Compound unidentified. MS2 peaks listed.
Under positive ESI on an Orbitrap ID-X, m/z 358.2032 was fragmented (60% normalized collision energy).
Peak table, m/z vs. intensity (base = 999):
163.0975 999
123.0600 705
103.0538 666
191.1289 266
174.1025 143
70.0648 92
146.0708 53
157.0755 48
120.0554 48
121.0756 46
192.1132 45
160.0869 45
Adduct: [M+H]+
Formula: C19H24FN5O
Smiles: Cc1nc(C(N)=O)nc(N2CCC(NC(C)c3ccccc3F)C2)c1C
